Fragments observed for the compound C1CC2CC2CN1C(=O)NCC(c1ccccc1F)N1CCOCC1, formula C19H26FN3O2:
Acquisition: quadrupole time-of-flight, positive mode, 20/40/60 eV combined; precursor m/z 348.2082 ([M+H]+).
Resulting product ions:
{"Mz": [77.039, 79.054, 81.070, 88.076, 95.050, 96.081, 98.096, 106.065, 124.076, 138.072, 146.040, 164.052, 251.120, 261.141, 348.209], "y": [6, 28, 46, 6, 2, 7, 3, 21, 56, 3, 10, 6, 22, 100, 48]}
